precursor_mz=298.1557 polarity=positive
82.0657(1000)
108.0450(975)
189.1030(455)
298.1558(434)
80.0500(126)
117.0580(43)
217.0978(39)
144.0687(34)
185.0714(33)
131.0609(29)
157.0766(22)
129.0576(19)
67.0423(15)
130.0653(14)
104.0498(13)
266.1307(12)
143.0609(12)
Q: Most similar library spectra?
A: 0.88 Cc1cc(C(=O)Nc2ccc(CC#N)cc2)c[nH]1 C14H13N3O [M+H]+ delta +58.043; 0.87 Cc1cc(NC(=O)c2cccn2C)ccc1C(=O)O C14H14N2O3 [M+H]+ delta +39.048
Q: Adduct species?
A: [M+H]+
Q: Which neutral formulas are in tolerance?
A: C17H19N3O2 (+2.3 ppm), C12H25FNO4P (-7.1 ppm), C13H25ClFNO3 (-7.7 ppm), C14H23N3O2S (-9.0 ppm); 22 CHNOPSFCl formulas within 10 ppm
Q: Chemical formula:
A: C17H19N3O2
Q: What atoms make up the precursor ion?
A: C17H20N3O2+
Q: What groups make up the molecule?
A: amide; methoxy; benzene ring; indole
Q: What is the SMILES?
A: COCCn1ccc2cc(NC(=O)c3cccn3C)ccc21
Q: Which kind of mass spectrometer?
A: Bruker timsTOF Pro 2
Q: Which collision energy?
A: stepped 20/40/60 eV
Q: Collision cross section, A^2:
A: 174.6
